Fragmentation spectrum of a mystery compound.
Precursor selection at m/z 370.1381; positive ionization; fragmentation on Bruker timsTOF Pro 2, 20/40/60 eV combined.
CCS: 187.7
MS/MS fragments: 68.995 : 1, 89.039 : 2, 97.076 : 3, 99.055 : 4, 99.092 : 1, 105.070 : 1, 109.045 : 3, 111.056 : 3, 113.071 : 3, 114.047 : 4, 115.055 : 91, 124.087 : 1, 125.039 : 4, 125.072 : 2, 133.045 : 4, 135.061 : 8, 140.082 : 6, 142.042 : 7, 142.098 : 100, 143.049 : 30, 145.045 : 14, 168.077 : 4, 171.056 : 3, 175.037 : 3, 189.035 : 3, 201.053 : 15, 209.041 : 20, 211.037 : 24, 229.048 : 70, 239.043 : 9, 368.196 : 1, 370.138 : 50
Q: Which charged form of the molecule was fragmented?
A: [M+H]+
Q: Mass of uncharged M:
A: 369.1300
Q: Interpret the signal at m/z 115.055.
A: C9H7+
Q: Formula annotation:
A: C17H18F3N3O3
Q: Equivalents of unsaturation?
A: 9
Q: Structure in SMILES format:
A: O=C(C1CC1c1ccc(OC(F)(F)F)cc1)N1CCN2C(=O)NCC2C1
